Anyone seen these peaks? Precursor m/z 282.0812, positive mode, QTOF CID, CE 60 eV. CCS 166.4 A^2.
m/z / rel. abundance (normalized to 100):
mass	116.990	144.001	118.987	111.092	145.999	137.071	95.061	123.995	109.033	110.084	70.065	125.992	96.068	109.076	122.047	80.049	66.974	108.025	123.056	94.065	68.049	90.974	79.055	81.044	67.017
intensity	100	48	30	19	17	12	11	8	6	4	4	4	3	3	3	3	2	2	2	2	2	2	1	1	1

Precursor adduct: [M+H]+
Uncharged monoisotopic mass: 281.0731
The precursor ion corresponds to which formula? C13H14ClFN3O+
Note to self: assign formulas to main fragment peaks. 144.001 C6H4ClFN+, 137.071 C7H9N2O+, 111.092 C6H11N2+, 109.033 C6H4FN+, 95.061 C5H7N2+
Fragment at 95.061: C5H7N2+
Name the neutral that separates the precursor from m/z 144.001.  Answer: C7H10N2O
MolecularFormula: C13H13ClFN3O
Equivalents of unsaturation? 8
Functional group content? amide, benzene ring, pyrazole, aryl fluoride, aryl chloride
Q: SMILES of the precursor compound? Cc1nn(C)c(C)c1C(=O)Nc1ccc(Cl)cc1F
